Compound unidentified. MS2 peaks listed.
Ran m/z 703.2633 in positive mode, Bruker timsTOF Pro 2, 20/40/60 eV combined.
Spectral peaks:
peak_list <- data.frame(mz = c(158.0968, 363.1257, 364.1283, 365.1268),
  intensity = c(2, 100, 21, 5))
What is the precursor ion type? [2M+Na]+
Formula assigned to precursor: C36H40N8NaO2S2+
Q: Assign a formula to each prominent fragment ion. 363.1257 C18H20N4NaOS+
Composition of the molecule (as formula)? C18H20N4OS
Rings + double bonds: 11
Putative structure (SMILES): CC(C)(NC(=O)CCc1cccs1)c1cn(-c2ccccc2)nn1
